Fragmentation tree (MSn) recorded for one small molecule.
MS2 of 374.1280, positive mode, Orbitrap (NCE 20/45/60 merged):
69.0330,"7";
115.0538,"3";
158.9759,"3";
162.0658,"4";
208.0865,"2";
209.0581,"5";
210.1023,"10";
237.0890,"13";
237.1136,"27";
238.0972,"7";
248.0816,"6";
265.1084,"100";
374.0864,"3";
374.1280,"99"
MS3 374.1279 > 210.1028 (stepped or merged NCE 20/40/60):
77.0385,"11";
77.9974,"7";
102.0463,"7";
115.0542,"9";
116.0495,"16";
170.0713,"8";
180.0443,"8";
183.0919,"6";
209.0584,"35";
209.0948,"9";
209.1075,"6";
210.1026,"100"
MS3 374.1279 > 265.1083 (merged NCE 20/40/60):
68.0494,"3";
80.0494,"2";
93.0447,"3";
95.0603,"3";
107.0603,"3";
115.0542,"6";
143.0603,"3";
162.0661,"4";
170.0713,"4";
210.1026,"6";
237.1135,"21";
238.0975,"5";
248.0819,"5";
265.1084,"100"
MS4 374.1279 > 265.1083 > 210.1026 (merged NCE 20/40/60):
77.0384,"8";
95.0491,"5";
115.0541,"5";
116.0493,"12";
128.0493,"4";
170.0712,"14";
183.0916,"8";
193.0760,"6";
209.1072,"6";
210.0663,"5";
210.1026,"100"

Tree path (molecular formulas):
C17H20N5O3S+ -(C4H8N2O3S)-> C13H12N3+
C17H20N5O3S+ -(C2H7NO2S)-> C15H13N4O+ -(C2HNO)-> C13H12N3+
PRECURSOR_TYPE: [M+H]+
Give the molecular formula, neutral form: C17H19N5O3S
Structure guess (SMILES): CN(C)S(=O)(=O)N1CCc2c(nc3cc(-c4ccccc4)[nH]n3c2=O)C1
Any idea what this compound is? N~6~,N~6~-DIMETHYL-9-OXO-2-PHENYL-5,7,8,9-TETRAHYDROPYRAZOLO[1,5-A]PYRIDO[3,4-D]PYRIMIDINE-6(1H)-SULFONAMIDE
